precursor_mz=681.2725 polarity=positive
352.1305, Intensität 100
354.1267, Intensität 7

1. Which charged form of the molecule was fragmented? [2M+Na]+
2. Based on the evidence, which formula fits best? C14H23N3O4S
3. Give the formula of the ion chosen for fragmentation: C28H46N6NaO8S2+
4. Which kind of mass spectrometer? Bruker timsTOF Pro 2
5. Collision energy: 60 eV
6. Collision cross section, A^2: 253.0
